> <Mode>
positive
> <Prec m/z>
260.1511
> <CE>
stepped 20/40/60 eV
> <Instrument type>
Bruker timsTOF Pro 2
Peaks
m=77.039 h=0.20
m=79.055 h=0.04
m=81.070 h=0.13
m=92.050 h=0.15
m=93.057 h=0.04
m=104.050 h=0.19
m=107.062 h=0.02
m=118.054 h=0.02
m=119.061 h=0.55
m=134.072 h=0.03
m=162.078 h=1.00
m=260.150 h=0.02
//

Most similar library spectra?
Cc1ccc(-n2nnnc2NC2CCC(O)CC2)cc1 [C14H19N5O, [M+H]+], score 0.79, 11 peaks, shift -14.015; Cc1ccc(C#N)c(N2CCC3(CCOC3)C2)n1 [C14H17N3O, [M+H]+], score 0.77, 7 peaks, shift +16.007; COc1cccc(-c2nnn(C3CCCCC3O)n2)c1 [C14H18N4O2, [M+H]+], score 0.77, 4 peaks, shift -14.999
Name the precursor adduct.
[M+H]+
Candidate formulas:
C13H17N5O (+2.0 ppm), C10H18FN5O2 (-2.4 ppm), C12H22ClN3O (-5.1 ppm), C8H17F4N5 (+7.0 ppm); 8 CHNOPSFCl formulas within 10 ppm
Deduce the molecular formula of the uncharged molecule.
C13H17N5O
Q: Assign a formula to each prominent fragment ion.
162.078 C7H8N5+, 81.070 C6H9+, 79.055 C6H7+, 77.039 C6H5+
Hallmark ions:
77.039 = phenyl
Translate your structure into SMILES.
c1ccccc1-n1nnnc1NC1CCC(O)CC1
